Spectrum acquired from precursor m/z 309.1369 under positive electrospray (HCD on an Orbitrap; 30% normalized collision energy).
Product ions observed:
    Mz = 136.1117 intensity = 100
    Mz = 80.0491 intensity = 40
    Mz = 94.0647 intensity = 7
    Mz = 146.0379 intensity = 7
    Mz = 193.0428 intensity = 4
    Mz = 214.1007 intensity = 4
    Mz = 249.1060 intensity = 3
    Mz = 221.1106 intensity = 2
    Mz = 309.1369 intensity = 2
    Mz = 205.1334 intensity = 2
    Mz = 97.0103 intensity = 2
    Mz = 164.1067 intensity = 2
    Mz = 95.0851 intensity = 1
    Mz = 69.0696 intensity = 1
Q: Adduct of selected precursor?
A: [M+H]+
Q: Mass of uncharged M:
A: 308.1307
Q: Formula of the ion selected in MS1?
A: C14H21N4O2S+
Q: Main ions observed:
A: 136.1117 C9H14N+; 94.0647 C6H8N+; 80.0491 C5H6N+
Q: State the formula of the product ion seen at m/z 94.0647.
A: C6H8N+
Q: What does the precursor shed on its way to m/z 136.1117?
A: C5H7N3O2S
Q: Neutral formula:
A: C14H20N4O2S
Q: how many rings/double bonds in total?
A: 7
Q: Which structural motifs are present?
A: amide; methoxy
Q: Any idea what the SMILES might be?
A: O=C(Nc1nnc(COC)s1)C(CC(C)C)n1cccc1
